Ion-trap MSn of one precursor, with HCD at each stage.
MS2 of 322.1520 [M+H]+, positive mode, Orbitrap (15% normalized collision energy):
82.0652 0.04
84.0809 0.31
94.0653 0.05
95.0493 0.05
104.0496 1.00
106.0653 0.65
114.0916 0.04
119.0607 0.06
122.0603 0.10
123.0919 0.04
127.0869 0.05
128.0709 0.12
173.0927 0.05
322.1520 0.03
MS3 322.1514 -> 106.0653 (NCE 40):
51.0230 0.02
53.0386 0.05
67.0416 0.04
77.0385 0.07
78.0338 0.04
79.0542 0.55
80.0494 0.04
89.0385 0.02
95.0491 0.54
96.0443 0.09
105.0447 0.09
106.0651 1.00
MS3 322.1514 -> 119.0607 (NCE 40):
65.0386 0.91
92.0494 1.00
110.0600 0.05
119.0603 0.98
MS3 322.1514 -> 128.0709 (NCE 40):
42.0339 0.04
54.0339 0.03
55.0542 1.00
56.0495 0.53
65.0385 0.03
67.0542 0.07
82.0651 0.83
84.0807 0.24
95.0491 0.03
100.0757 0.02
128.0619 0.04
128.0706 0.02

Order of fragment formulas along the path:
C14H20N5O4+ -(C7H12N4O4)-> C7H8N+
C14H20N5O4+ -(C7H13N3O4)-> C7H7N2+
C14H20N5O4+ -(C8H10N4O2)-> C6H10NO2+
Proposed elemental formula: C14H19N5O4. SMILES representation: O(Cc1ccccc1N=[N+]=[N-])C(=O)NCCCCC(N)C(=O)O.
